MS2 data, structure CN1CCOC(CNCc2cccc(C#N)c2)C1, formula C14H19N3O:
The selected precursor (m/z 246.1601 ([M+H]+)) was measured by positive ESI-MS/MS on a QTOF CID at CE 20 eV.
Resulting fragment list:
abundant, above 30% of base peak: 114.092 [C6H12NO+] / 246.161 [C14H20N3O+]
less abundant, 5-30%: 72.081 [C4H10N+] / 88.076 [C4H10NO+] / 100.076 [C5H10NO+] / 102.092 [C5H12NO+] / 116.050 [C8H6N+] / 145.077 [C9H9N2+]
low abundance, below 5%: 70.065 [C4H8N+]
CCS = 156.1
